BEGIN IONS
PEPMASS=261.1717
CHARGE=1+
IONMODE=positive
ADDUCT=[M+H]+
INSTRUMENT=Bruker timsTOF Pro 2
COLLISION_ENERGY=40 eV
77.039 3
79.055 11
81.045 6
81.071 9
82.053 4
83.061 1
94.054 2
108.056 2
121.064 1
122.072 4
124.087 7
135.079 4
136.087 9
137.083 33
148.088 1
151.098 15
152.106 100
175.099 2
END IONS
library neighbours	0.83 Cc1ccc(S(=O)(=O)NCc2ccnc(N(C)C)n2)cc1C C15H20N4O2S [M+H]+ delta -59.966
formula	C14H20N4O
precursor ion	C14H21N4O+
fragments	151.098 C7H11N4+, 137.083 C6H9N4+, 136.087 C7H10N3+, 124.087 C6H10N3+, 122.072 C6H8N3+, 81.071 C6H9+, 81.045 C4H5N2+, 79.055 C6H7+
smiles	CN(C)c1nccc(CNC(=O)C2CC2C2CC2)n1
name	(1R,2S)-N-{[2-(dimethylamino)pyrimidin-4-yl]methyl}-[1,1'-bi(cyclopropane)]-2-carboxamide
